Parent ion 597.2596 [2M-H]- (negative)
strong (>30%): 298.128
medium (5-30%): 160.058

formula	C15H19F2NO3
fragments	160.058 C7H8F2NO-
smiles	O=C(O)C1C2CCC(C2)C1NC(=O)C1C2CCC(F)(F)C21
instrument	Bruker timsTOF Pro 2
collision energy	20/40/60 eV combined
ccs	234.6
